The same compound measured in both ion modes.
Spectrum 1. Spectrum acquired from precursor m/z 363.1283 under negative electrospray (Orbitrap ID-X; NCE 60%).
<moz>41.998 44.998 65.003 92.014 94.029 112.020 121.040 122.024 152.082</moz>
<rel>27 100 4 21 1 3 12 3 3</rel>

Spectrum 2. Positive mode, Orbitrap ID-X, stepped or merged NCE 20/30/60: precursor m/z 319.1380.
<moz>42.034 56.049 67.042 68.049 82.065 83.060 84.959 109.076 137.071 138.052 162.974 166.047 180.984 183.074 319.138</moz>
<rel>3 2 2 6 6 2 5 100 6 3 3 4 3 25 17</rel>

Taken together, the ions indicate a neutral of 318.1301 from 363.1283 as [M+HCOO]-, 318.1307 from 319.1380 as [M+H]+.
Question: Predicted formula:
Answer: C13H17F3N4O2
Question: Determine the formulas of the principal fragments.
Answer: from the [M+HCOO]- precursor, 121.040 C6H5N2O-; 112.020 C5H3FNO-; 92.014 C5H2NO-; 65.003 C4HO-; 41.998 CNO-
Question: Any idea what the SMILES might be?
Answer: CC(C(=O)N1CC(C(N)=O)C(C(F)(F)F)C1)c1cnn(C)c1
Question: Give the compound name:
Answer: rac-(3R,4R)-1-[2-(1-methyl-1H-pyrazol-4-yl)propanoyl]-4-(trifluoromethyl)pyrrolidine-3-carboxamide
